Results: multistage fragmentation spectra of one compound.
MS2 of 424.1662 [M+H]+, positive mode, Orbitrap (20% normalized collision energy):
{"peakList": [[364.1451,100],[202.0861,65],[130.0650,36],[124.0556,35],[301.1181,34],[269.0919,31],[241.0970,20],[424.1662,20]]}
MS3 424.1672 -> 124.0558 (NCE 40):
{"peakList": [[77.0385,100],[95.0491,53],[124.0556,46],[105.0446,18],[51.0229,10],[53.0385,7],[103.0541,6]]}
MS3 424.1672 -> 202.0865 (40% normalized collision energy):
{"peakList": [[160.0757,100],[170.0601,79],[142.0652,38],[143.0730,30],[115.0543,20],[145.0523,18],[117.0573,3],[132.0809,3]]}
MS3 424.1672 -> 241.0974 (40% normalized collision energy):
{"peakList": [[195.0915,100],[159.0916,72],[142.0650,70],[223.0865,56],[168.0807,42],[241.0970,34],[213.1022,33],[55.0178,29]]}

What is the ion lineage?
C23H23FN3O4+ -(C16H16N2O4)-> C7H7FN+
C23H23FN3O4+ -(C11H11FN2O2)-> C12H12NO2+
C23H23FN3O4+ -(C9H10FNO2)-> C14H13N2O2+
1. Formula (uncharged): C23H22FN3O4
2. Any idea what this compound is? EiM08-09419
3. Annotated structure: COC(=O)C(Cc1c[nH]c2ccccc12)NC(=O)C1CC(=O)N(c2ccccc2F)C1
